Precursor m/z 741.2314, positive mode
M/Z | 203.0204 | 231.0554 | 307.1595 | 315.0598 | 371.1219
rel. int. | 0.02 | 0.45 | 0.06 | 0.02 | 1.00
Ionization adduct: [2M+H]+
What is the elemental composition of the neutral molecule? C15H22N4O3S2
Which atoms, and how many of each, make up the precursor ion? C30H45N8O6S4+
Functional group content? sulfonamide; piperidine; thiophene
Proposed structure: CC(C)(C)c1ccc(S(=O)(=O)N2CCC(c3nc(=O)[nH][nH]3)CC2)s1
MS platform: Bruker timsTOF Pro 2
CE: 40 eV
CCS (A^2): 270.6
